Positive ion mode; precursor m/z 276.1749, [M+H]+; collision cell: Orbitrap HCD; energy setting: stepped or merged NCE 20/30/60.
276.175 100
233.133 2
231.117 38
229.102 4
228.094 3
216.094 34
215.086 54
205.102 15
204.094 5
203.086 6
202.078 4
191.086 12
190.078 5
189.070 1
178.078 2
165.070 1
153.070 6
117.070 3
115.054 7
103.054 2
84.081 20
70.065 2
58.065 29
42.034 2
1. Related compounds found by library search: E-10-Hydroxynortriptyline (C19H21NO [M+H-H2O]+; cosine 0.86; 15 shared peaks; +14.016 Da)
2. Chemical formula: C20H21N
3. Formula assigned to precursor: C20H22N+
4. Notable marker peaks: 58.065 = dimethyliminium
5. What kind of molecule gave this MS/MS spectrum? Benzenoids / Dibenzocycloheptenes
6. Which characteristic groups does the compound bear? tertiary amine; benzene ring
7. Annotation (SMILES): CN(C)CCC=C1c2ccccc2C=Cc2ccccc21
8. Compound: cyclobenzaprine
